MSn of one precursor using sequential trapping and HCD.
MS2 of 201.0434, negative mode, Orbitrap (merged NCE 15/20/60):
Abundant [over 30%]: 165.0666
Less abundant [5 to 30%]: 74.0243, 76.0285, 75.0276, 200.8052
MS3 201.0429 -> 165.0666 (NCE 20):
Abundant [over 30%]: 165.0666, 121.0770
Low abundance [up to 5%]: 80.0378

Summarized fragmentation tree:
C8H10ClN2O2- -(ClH)-> C8H9N2O2-
- Precursor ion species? [M+Cl]-
- What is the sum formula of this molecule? C8H10N2O2
- Give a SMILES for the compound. O=C(O)C1CCn2cncc2C1
